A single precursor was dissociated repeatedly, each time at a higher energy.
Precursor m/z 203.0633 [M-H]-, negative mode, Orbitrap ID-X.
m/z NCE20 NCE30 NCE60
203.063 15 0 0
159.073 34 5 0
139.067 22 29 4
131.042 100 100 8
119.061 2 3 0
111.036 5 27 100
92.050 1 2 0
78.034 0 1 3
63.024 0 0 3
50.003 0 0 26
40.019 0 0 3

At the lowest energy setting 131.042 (C5H5F2N2-) is the base peak; at the highest, 111.036 (C5H4FN2-) is.
fragments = 159.073 C7H9F2N2-; 139.067 C7H8FN2-; 131.042 C5H5F2N2-; 111.036 C5H4FN2-
formula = C8H10F2N2O2
smiles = Cc1cc(C(F)F)nn1C(C)C(=O)O
name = 2-[3-(difluoromethyl)-5-methyl-1H-pyrazol-1-yl]propanoic acid
